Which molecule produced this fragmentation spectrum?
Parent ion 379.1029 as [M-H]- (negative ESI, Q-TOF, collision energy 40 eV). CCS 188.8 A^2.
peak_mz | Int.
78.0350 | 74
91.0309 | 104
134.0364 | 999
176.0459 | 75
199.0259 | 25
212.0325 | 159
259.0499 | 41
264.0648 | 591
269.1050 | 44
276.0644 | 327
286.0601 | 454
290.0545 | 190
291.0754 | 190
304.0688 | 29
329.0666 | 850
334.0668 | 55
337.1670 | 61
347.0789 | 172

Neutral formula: C17H15F3N4O3
Can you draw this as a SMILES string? c1cc(C(COC)NC(=O)c2ccc3n[nH]c(=O)n3c2)cc(C(F)(F)F)c1
